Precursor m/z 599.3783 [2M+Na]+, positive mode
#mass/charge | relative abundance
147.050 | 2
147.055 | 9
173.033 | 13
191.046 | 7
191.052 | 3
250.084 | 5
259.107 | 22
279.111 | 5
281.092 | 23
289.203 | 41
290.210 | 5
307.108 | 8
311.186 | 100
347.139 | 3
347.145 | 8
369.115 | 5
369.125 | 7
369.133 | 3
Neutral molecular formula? C16H24N4O
Canonical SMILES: C(C)N(CC(CC)CC)C(=O)c1ccc2ncn(C)c2n1
Instrument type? Bruker timsTOF Pro 2
Which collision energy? 20/40/60 eV combined
CCS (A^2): 247.4
